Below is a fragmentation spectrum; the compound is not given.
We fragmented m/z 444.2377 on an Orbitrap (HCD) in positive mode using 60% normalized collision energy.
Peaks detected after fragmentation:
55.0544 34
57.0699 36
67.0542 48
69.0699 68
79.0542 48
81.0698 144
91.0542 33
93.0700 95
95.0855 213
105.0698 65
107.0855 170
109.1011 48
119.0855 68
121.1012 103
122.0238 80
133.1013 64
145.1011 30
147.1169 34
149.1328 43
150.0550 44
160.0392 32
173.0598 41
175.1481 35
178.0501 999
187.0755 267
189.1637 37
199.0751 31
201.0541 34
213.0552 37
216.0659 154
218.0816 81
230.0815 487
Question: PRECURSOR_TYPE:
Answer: [M+H]+
Question: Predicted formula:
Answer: C25H33NO6
Question: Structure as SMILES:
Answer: CC(=O)OC1C(O)CC2(C)C(CCC(C)C23Cc2c(O)cc4c(c2O3)CNC4=O)C1(C)C
Question: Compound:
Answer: Chartarlactam K
